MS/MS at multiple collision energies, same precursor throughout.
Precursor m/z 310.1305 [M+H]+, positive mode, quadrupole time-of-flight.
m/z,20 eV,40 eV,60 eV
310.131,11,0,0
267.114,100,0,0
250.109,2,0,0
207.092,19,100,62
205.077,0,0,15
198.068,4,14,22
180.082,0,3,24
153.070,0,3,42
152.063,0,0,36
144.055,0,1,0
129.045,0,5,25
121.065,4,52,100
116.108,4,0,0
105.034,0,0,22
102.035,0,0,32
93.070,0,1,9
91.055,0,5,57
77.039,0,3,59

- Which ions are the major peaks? 180.082 C13H10N+; 121.065 C8H9O+; 105.034 C7H5O+; 102.035 C7H4N+; 91.055 C7H7+; 77.039 C6H5+
- Formula: C16H15N5O2
- Tentative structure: COC(C(=O)Nc1ccc(-c2nnn[nH]2)cc1)c1ccccc1
